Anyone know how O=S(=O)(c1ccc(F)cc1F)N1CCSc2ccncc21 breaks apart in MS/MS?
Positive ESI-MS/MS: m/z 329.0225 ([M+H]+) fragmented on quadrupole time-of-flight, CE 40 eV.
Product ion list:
strong (>30%): 119.0608 125.0298 137.0173 151.0330 152.0407
medium (5-30%): 139.0128 153.0399
weak (<5%): 79.0412 124.0218 127.0253 154.0362 196.9598 198.9590
CCS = 162.6
